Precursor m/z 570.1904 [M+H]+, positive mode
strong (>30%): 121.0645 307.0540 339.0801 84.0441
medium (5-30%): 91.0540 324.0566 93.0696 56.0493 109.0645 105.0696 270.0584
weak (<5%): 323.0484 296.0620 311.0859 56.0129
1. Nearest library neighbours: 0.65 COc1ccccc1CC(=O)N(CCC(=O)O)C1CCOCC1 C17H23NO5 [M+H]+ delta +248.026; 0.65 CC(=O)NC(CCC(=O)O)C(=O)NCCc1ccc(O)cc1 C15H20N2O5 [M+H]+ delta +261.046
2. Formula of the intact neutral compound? C28H31N3O8S
3. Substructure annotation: carboxylic acid; methoxy; benzene ring; thiophene; pyrimidine
4. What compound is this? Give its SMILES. COc1ccccc1C(Cn1c(=O)n(C(C)(C)C(=O)O)c(=O)c2c(C)c(-c3ncco3)sc21)OC1CCOCC1
5. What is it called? Firsocostat
6. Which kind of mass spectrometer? Orbitrap ID-X
7. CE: NCE 60%
